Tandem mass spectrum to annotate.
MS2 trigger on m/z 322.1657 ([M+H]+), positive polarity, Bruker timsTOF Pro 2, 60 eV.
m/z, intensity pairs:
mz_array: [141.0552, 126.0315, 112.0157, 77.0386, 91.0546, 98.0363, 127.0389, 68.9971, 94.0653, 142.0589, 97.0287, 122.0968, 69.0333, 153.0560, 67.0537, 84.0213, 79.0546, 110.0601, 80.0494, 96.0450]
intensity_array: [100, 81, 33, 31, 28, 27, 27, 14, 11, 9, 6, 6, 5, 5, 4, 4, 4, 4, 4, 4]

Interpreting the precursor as [M+H]+ gives M = 322.1657 - 1.0073, i.e. 321.1584 Da.
Against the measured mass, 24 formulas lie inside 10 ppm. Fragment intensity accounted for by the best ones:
C17H23NO5 +2.5 ppm, 98%
C11H24N5O4P +5.7 ppm, 100%
C10H20FN7O4 +7.3 ppm, 100%
C12H21F2N5O3 -8.8 ppm, 100%
Fragment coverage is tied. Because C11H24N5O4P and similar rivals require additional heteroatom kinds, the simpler C17H23NO5 is chosen (+2.5 ppm; RDBE 7).
So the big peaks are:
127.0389 C6H7O3+, loss of C11H17NO2
126.0315 C6H6O3+, loss of C11H18NO2
122.0968 C8H12N+, loss of C9H12O5
112.0157 C5H4O3+, loss of C12H20NO2
98.0363 C5H6O2+, loss of C12H18NO3
97.0287 C5H5O2+, loss of C12H19NO3
94.0653 C6H8N+, loss of C11H16O5
91.0546 C7H7+, loss of C10H17NO5
77.0386 C6H5+, loss of C11H19NO5
Annotation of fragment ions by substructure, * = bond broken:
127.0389 *c1cc(=O)c(OC)co1
126.0315 *c1cc(=O)c(OC)co1
122.0968 *C1CC(N(*)C)C12CCC2
112.0157 *Oc1coc(*)cc1=O
Pretty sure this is C1(OCC)CC(N(C)C(=O)c2cc(=O)c(OC)co2)C12CCC2 - formula checks out as C17H23NO5.
